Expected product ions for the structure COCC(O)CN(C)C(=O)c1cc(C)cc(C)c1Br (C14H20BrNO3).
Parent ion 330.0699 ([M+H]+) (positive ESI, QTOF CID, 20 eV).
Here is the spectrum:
High (30-100%): 210.9759 [C9H8BrO+], 298.0441 [C13H17BrNO2+] | Mid (5-30%): 102.0920 [C5H12NO+], 312.0590 [C14H19BrNO2+], 330.0698 [C14H21BrNO3+] | Low (0-5%): 299.0293 [C13H16BrO3+]
CCS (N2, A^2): 163.8
